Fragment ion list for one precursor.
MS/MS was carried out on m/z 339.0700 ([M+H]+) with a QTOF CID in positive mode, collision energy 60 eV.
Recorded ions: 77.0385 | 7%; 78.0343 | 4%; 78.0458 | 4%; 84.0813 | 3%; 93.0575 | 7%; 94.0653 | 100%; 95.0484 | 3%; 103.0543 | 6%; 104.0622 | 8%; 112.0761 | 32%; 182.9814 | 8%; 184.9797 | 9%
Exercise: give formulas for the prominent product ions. 112.0761 C6H10NO+; 104.0622 C8H8+; 94.0653 C6H8N+
Any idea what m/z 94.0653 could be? C6H8N+
Product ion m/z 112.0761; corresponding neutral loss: C9H10BrNO
Provide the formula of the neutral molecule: C15H19BrN2O2
Compute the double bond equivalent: 7
Best-matching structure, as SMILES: Cc1c(Br)cccc1CNC(=O)C1CC2OCCC2N1
